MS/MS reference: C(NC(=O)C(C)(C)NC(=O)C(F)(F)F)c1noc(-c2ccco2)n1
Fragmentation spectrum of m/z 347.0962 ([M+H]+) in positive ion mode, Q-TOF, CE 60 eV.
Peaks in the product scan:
peak_list = {114.0166: (100, "C2H3F3NO+"), 95.0131: (66, "C5H3O2+"), 154.0478: (60, "C5H7F3NO+"), 68.9951: (38, "CF3+"), 94.0104: (24, "C2H2F2NO+"), 96.0062: (18, "C2HF3N+"), 84.0449: (17, "C4H6NO+"), 106.0469: (8, "C4H6F2N+"), 119.0370: 6, 91.0420: 4, 94.0287: (4, "C5H4NO+"), 93.0207: 3, 136.0364: (3, "C5H5F3N+"), 149.0345: (2, "C7H5N2O2+"), 126.0171: 2}
CCS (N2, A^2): 167.5
